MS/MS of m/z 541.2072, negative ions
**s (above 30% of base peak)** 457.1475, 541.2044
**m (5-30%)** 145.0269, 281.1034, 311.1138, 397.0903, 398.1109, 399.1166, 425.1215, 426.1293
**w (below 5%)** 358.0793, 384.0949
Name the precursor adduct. [M-H]-. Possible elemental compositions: C28H29F3N4O4 (+0.7 ppm), C24H38Cl2F6O2 (-1.5 ppm), C16H32F5N8O5P (-1.6 ppm), C23H40Cl2N2O8 (-3.1 ppm); 235 CHNOPSFCl formulas within 5 ppm. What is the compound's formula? C28H29F3N4O4. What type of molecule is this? Bipyridines and oligopyridines. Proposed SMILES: c1nc(OC2CCOCC2)c(N2CCOCC2)cc1-c1cc(NC(=O)c2cccc(C(F)(F)F)c2)cnc1C. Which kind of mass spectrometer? Orbitrap ID-X. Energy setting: stepped or merged NCE 20/45/60.
